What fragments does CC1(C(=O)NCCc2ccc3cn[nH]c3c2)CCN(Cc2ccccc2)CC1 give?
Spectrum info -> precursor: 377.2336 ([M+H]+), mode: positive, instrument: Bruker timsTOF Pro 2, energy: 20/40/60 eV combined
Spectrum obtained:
| m/z | rel. int. |
|---|---|
| 91.055 | 70 |
| 96.081 | 13 |
| 98.097 | 7 |
| 126.092 | 5 |
| 188.144 | 6 |
| 216.139 | 9 |
| 252.150 | 5 |
| 377.234 | 100 |
CCS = 189.2
